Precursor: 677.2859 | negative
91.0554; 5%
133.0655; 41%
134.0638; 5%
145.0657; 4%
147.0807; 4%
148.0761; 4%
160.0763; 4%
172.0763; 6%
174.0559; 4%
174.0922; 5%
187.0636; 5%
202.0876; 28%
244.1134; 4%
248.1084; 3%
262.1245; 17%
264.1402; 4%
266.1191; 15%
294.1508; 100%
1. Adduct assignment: [2M-H]-
2. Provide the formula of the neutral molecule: C20H21NO4
3. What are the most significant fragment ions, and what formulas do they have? 294.1508 C19H20NO2-; 202.0876 C12H12NO2-; 133.0655 C9H9O-
4. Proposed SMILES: c1cc(OC)cc(C2CCCN2C(=O)c2cccc(CC(=O)O)c2)c1
5. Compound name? 2-{3-[2-(3-methoxyphenyl)pyrrolidine-1-carbonyl]phenyl}acetic acid
6. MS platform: Bruker timsTOF Pro 2
7. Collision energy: 60 eV
8. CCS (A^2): 248.6
